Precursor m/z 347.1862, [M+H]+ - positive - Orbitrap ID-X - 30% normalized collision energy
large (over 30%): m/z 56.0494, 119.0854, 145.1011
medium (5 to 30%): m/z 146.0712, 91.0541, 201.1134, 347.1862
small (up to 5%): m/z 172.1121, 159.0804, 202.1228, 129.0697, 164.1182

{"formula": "C21H22N4O", "smiles": "CCC(C(=O)N1CC(n2cc(-c3ccccc3)nn2)C1)c1ccccc1"}
